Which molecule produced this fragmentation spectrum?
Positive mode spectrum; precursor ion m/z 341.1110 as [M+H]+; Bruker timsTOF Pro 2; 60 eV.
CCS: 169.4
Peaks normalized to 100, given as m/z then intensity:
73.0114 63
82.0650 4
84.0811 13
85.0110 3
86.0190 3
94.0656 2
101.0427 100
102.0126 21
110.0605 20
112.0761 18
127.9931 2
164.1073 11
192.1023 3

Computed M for [M+H]+: 341.1110 - 1.0073 = 340.1037
Mass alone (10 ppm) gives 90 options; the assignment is C14H20N4O2S2, error +2.8 ppm, RDBE 7.
MS2 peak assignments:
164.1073 C10H14NO+, loss of C4H7N3OS2
112.0761 C6H10NO+, loss of C8H11N3OS2
110.0605 C6H8NO+, loss of C8H13N3OS2
102.0126 C2H4N3S+, loss of C12H17NO2S
101.0427 C5H9S+, loss of C9H12N4O2S
84.0811 C5H10N+, loss of C9H11N3O2S2; tetrahydropyridinium (piperidine type)
73.0114 C3H5S+, loss of C11H16N4O2S
Fragments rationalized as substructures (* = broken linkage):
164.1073 *C1CCN(C(=O)C2(*)CCC2)CC1
102.0126 *Nc1nncs1
101.0427 *C1(SC)CCC1
84.0811 *C1CCN(*)CC1
Everything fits CSC1(C(=O)N2CCC(C(=O)Nc3nncs3)CC2)CCC1, a C14H20N4O2S2 molecule.
